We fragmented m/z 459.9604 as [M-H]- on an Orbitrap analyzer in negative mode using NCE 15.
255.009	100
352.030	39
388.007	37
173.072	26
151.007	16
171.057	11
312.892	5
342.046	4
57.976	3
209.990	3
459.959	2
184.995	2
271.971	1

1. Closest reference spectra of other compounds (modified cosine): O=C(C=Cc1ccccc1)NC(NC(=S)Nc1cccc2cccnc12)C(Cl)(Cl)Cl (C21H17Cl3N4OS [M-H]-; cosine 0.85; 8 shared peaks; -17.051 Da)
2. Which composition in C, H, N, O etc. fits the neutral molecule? C18H15Cl4N3OS
3. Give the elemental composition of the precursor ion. C18H14Cl4N3OS-
4. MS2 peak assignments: 388.007 C18H12Cl2N3OS-; 352.030 C18H11ClN3OS-; 255.009 C11H9Cl2N2O-; 173.072 C10H9N2O-; 171.057 C10H7N2O-
5. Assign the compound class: Cinnamic acid amides
6. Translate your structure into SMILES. O=C(C=Cc1ccccc1)NC(NC(=S)Nc1ccc(Cl)cc1)C(Cl)(Cl)Cl
